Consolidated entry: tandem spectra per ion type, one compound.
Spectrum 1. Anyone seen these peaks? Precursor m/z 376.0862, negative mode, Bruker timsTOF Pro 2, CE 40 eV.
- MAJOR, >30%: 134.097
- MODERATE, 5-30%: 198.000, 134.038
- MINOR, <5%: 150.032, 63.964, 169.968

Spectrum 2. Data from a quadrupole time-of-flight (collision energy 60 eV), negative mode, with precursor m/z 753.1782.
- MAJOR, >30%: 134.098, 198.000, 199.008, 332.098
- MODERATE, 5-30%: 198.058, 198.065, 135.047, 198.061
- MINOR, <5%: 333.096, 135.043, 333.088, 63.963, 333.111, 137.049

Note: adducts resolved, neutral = 377.0935 from 376.0862 as [M-H]-, 377.0927 from 753.1782 as [2M-H]-.
1. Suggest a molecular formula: C18H19NO6S
2. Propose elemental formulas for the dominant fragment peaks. from the [2M-H]- precursor, 199.008 C8H7O4S-, 134.098 C9H12N-
3. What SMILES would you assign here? Cc1ccc(N(C)S(=O)(=O)c2cc3c(c(C(=O)O)c2)OCCO3)c(C)c1
